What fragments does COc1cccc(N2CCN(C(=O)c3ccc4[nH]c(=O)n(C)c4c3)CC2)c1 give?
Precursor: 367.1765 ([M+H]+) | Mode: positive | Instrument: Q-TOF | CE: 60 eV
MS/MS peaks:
m/z 175.051 / 28 C9H7N2O2+ | 147.056 / 100 C8H7N2O+ | 119.061 / 53 C7H7N2+ | 92.050 / 15 C6H6N+.
CCS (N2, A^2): 197.5
